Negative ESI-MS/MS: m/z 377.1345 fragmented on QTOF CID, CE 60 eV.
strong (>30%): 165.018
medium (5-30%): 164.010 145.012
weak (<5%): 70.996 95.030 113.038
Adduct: [M-H]-
Formula: C19H23FN2O3S
Smiles: N(C)(CC(=O)O)C1CCCN(C(=O)c2sc3cccc(F)c3c2C)CC1
